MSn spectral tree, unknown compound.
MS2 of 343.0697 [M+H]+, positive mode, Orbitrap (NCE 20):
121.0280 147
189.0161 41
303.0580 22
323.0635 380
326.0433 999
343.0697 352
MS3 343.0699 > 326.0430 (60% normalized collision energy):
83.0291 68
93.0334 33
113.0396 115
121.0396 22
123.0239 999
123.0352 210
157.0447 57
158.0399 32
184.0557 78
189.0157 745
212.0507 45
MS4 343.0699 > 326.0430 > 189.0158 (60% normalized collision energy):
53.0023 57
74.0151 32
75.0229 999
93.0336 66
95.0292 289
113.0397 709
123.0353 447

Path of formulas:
C15H11F4N2O3+ -(H3N)-> C15H8F4NO3+ -(C7H4FNO)-> C8H4F3O2+
Formula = C15H10F4N2O3
Smiles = O=C(Nc1ccc(F)c(C(N)=O)c1)c1ccccc1OC(F)(F)F
